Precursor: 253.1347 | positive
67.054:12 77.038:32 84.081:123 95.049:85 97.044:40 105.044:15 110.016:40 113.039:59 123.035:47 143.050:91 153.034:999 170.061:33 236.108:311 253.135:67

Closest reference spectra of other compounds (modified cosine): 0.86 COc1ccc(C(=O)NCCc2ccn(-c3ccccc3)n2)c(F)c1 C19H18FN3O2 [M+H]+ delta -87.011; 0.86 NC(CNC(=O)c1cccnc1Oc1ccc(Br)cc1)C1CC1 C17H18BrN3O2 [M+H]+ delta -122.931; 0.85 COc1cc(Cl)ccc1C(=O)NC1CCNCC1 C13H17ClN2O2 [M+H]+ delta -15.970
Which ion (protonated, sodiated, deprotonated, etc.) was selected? [M+H]+
What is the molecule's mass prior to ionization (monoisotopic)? 252.1274
Empirical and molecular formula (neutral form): C13H17FN2O2
Which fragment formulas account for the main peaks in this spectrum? 236.108 C13H15FNO2+, 153.034 C8H6FO2+, 84.081 C5H10N+
Which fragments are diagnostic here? 77.038 = phenyl
Structure, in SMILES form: COc1ccc(C(=O)NCC2(CN)CC2)cc1F
Which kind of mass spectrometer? Orbitrap ID-X
Collision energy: stepped or merged NCE 20/30/60
